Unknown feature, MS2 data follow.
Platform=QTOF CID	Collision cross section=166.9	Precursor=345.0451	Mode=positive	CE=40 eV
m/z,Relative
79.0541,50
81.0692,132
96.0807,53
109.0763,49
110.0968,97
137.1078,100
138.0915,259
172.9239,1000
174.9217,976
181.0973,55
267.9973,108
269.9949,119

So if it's [M+H]+, the molecule itself is 345.0451 - 1.0073 = 344.0378 Da.
Allowing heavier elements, C13H17BrN2O4 fits at +1.9 ppm (RDBE 6).
My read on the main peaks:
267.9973 C11H11BrNO2+, loss of C2H7NO2
172.9239 C5H2BrO2+, loss of C8H16N2O2
138.0915 C8H12NO+, loss of C5H6BrNO3
137.1078 C8H13N2+, loss of C5H5BrO4
81.0692 C6H9+, loss of C7H9BrN2O4
The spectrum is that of 2-[1-(5-bromofuran-2-carbonyl)-3-hydroxypiperidin-3-yl]-N-methylacetamide, C13H17BrN2O4, SMILES o1c(Br)ccc1C(=O)N1CCCC(O)(CC(=O)NC)C1.
